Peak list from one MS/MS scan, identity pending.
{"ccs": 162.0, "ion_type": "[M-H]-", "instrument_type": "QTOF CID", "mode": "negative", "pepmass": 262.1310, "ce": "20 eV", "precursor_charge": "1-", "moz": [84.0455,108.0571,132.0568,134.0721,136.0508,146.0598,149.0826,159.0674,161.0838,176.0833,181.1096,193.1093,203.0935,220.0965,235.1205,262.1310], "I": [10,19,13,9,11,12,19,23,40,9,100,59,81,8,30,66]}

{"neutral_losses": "CHN (hydrogen cyanide) to 235.1205", "formula": "C12H17N5O2", "smiles": "COC1CC(c2nc(C)n[nH]2)N(Cc2ccno2)C1"}
